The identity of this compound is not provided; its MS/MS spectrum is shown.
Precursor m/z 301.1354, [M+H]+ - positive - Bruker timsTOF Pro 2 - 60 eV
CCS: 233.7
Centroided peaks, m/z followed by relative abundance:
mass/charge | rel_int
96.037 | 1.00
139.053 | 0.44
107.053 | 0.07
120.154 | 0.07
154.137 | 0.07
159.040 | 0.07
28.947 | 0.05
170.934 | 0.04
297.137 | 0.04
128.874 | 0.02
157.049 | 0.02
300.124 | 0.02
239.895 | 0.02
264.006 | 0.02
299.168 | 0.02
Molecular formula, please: C17H17FN2O2. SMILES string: COc1ccc(CN2CCNC(=O)c3ccccc32)cc1F.
